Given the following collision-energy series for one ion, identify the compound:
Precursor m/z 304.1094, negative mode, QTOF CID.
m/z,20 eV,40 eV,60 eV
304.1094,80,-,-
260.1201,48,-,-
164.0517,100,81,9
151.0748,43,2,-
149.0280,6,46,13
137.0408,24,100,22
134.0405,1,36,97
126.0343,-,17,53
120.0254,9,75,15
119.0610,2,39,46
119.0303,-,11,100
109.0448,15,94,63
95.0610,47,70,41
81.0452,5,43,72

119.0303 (C8H4F-) becomes the base peak at high energy, while 164.0517 (C9H7FNO-) holds that role at low energy.
ADDUCT: [M-H]-
FRAGMENTS: 260.1201 C14H15FN3O-, 164.0517 C9H7FNO-, 149.0280 C8H4FNO-, 137.0408 C8H6FO-, 134.0405 C8H5FN-, 120.0254 C7H3FN-, 119.0303 C8H4F-, 109.0448 C7H6F-
FORMULA: C15H16FN3O3
SMILES: Cc1cc(C(=O)N(CC(=O)O)Cc2ccc(F)cc2)n(C)n1
